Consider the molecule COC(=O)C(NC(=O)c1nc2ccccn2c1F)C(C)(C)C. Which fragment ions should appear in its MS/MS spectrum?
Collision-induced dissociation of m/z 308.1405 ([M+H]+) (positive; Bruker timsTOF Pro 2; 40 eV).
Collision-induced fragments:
135.036 11
141.011 3
163.031 100
180.057 6
CCS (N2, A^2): 173.5
